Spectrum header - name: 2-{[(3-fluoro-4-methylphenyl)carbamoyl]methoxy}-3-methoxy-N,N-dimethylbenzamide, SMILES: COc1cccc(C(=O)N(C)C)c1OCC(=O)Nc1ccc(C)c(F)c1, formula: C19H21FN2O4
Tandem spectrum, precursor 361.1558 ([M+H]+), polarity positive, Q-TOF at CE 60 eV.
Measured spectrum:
77.0394 7
91.0548 5
93.0342 7
108.0212 17
109.0458 25
110.0530 15
111.0609 12
118.0662 4
123.0496 6
136.0162 18
138.0722 100
151.0399 49
